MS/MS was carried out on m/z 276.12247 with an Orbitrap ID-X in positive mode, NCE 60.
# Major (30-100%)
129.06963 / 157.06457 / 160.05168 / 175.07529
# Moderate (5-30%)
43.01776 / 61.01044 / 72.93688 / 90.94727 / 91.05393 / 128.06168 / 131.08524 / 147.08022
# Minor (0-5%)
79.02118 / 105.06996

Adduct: [M+NH4]+
Formula: C15H14O4
Smiles: CC(=O)Oc1cc(C)c(OC(C)=O)c2ccccc12
Name: Acetomenaphthone
